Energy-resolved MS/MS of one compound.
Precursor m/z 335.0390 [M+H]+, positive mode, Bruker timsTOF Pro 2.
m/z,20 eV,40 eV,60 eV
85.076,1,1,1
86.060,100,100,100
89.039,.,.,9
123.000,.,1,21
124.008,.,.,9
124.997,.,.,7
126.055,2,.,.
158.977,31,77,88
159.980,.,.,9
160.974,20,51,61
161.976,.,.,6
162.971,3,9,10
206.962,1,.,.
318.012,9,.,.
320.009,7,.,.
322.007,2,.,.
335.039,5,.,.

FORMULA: C13H16Cl2N2O2S
SMILES: NC(=O)CCCNC(=O)CSCc1ccc(Cl)cc1Cl
